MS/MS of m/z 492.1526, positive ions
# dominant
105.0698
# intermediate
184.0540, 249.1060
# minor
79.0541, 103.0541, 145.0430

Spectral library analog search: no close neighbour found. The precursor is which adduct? [M+H]+. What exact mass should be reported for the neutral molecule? 491.1450. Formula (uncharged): C25H25N5O2S2. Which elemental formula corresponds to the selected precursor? C25H26N5O2S2+. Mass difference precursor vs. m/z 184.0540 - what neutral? C18H16N2OS. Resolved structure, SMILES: CCC(Sc1nc(=O)cc(N)n1CCc1ccccc1)C(=O)Nc1nc(-c2ccccc2)cs1. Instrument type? Orbitrap ID-X. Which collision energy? NCE 60%.
